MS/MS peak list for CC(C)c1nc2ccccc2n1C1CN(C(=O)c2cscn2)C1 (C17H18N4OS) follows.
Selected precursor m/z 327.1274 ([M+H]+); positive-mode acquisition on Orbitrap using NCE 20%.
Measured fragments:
m/z 111.985,0.06 | 129.995,0.06 | 167.027,0.09 | 327.127,1.00
